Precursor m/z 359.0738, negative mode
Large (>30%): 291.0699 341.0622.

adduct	[M-H]-
formula	C14H19BCl2N2O4
precursor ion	C14H18BCl2N2O4-
neutral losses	H2O (water) to 341.0622
smiles	CC(C)CC(NC(=O)CNC(=O)c1cc(Cl)ccc1Cl)B(O)O
name	Ixazomib
instrument	Orbitrap ID-X
collision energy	NCE 20%
